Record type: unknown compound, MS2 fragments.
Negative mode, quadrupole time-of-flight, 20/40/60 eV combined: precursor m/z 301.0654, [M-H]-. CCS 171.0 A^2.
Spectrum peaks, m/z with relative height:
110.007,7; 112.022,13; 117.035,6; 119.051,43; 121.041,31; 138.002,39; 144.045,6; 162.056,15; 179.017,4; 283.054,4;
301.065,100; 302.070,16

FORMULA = C15H14N2O3S
GROUPS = amide; benzene ring; thiophene
NAME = N-(3-carbamoyl-5-methylthiophen-2-yl)-2,3-dihydro-1-benzofuran-2-carboxamide
SMILES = Cc1cc(C(N)=O)c(NC(=O)C2Cc3ccccc3O2)s1
